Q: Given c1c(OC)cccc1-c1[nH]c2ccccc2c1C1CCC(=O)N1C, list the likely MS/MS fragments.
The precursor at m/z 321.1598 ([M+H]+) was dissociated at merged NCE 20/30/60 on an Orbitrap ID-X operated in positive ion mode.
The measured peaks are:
| m/z | rel. int. | ion |
|---|---|---|
| 127.0496 | 6 |  |
| 132.0442 | 6 |  |
| 154.0646 | 6 | C11H8N+ |
| 176.0929 | 9 |  |
| 204.0805 | 12 | C15H10N+ |
| 205.0880 | 5 | C15H11N+ |
| 217.0887 | 8 | C16H11N+ |
| 230.0962 | 10 | C17H12N+ |
| 231.1043 | 8 | C17H13N+ |
| 232.0756 | 11 | C16H10NO+ |
| 233.0836 | 13 | C16H11NO+ |
| 234.0909 | 9 | C16H12NO+ |
| 247.0989 | 37 | C17H13NO+ |
| 248.1068 | 25 | C17H14NO+ |
| 260.1065 | 6 | C18H14NO+ |
| 262.1224 | 42 | C18H16NO+ |
| 290.1175 | 100 | C19H16NO2+ |
| 321.1584 | 45 | C20H21N2O2+ |
